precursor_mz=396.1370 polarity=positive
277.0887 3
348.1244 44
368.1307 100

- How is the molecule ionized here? [M+H]+
- Elemental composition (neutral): C22H14FN7
- What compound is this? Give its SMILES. Fc1ccccc1-c1nc(-c2cccnc2)ncc1-c1nnnn1-c1ccccc1
- Instrument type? Orbitrap ID-X
- Energy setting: 30% (normalized)
